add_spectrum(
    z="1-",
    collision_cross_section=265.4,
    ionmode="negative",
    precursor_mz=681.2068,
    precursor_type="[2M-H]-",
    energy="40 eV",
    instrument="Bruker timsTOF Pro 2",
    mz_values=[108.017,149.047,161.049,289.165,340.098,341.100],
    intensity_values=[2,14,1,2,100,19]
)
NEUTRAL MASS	341.1059
FORMULA	C15H15N7OS
FRAGMENTS	340.098 C15H14N7OS-
GROUPS	thiophene, pyrimidine
NAME	3-[2-({2-ethylthieno[2,3-d]pyrimidin-4-yl}amino)ethyl]-7H,8H-[1,2,4]triazolo[4,3-a]pyrazin-8-one
SMILES	CCc1nc(NCCc2nnc3c(=O)[nH]ccn23)c2ccsc2n1
